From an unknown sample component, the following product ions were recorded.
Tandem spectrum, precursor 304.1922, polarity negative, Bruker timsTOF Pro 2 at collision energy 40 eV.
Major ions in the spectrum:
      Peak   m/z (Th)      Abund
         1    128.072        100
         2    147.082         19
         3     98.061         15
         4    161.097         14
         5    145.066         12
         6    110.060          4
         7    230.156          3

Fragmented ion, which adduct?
[M-H]-
What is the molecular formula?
C18H27NO3
Putative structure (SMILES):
CC(O)C(C)(CNC(=O)C1CCOCC1)Cc1ccccc1
Identify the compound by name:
N-(2-benzyl-3-hydroxy-2-methylbutyl)oxane-4-carboxamide
